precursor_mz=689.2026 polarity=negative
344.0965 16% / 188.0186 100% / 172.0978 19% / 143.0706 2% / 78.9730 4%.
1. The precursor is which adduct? [2M-H]-
2. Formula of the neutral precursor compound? C15H20FNO5S
3. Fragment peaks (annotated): 188.0186 C7H7FNO2S-; 78.9730 HNO2S-
4. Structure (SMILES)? O=C(O)C(CNS(=O)(=O)Cc1cccc(F)c1)C1CCOCC1
5. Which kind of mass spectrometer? Bruker timsTOF Pro 2
6. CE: 60 eV
7. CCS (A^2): 246.6
